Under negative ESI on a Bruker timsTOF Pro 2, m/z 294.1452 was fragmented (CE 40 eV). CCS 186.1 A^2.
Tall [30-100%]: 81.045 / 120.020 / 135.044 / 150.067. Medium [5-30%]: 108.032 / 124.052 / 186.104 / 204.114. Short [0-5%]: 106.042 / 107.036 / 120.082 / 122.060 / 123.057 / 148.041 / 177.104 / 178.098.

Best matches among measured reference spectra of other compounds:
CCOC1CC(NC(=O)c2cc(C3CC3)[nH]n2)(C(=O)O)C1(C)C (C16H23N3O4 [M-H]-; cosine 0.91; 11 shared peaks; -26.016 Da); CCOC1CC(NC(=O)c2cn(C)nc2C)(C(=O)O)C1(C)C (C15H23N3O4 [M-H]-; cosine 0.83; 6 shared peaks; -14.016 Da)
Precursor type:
[M-H]-
Candidate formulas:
C14H21N3O4 (-2.5 ppm), C13H24F2NO2P (+4.1 ppm), C12H26NO5P (-8.1 ppm); 20 CHNOPSFCl formulas within 10 ppm
Which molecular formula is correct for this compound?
C14H21N3O4
Which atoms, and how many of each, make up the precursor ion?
C14H20N3O4-
Structure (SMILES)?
CCOC1CC(NC(=O)c2cc(C)[nH]n2)(C(=O)O)C1(C)C
